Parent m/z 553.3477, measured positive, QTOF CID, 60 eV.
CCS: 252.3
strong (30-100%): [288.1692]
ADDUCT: [2M+Na]+
FORMULA: C14H23N3O2
SMILES: COCC1CCC1NC(=O)c1cc(C(C)(C)C)n[nH]1
